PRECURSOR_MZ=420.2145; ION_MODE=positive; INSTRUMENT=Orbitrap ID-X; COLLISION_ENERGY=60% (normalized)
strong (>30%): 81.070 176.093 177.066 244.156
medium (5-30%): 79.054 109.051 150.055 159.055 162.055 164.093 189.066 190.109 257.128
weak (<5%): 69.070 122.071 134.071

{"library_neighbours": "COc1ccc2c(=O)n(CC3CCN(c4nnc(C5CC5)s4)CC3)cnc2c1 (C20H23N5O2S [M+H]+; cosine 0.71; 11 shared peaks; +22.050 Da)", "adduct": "[M+H]+", "neutral_mass": "419.2070", "candidate_formulas": "C24H28F3NO2 (0.0 ppm), C11H30FN9O5S (-0.6 ppm), C22H25N7O2 (+0.6 ppm), C13H34ClN7O4S (-2.2 ppm); 53 CHNOPSFCl formulas within 5 ppm", "formula": "C22H25N7O2", "precursor_ion": "C22H26N7O2+", "groups": "methoxy; benzene ring; piperidine; pyrimidine", "smiles": "n1cnc2nc(C)c(C)c(N3CCC(Cn4cnc5cc(OC)ccc5c4=O)CC3)n12"}
